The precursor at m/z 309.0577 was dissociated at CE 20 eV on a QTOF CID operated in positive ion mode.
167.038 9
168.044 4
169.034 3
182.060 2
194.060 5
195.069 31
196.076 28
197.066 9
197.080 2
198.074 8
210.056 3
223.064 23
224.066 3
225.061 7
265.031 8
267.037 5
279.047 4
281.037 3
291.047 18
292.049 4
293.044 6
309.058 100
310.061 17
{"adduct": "[M+H]+", "formula": "C13H13ClN4OS", "fragments": "291.047 C13H12ClN4S+; 279.047 C12H12ClN4S+; 265.031 C11H10ClN4S+; 195.069 C10H12ClN2+; 167.038 C8H8ClN2+", "smiles": "CN1CCCN(C(=O)c2cnsn2)c2cc(Cl)ccc21"}
